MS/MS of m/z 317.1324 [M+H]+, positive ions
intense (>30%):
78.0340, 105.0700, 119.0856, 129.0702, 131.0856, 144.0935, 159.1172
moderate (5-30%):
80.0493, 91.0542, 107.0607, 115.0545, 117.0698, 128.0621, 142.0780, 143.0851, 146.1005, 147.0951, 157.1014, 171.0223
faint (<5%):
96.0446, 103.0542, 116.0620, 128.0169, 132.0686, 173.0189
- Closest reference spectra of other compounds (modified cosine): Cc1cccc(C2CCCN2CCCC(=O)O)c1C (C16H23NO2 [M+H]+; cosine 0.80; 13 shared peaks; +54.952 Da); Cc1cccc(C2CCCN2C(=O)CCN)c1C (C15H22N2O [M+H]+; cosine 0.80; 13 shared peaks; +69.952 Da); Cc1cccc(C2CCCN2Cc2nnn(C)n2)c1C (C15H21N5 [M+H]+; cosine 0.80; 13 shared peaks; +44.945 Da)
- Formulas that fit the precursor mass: C17H20N2O2S (+1.8 ppm), C14H18F6O (-3.4 ppm), C14H18F2N2O4 (+5.3 ppm), C13H26ClFO3S (-7.6 ppm), C10H20F3N4O2P (-7.8 ppm); 52 CHNOPSFCl formulas within 10 ppm
- Suggest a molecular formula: C17H20N2O2S
- Which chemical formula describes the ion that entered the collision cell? C17H21N2O2S+
- Write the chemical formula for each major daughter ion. 159.1172 C12H15+, 144.0935 C11H12+, 78.0340 C5H4N+
- Which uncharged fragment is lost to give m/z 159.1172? C5H6N2O2S
- Is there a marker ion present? 91.0542 = benzyl/tropylium
- Structure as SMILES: Cc1ccc(C2CCN(S(=O)(=O)c3ccccn3)C2)c(C)c1
- Instrument: Bruker timsTOF Pro 2
- Which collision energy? 40 eV
- Collision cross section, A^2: 167.8
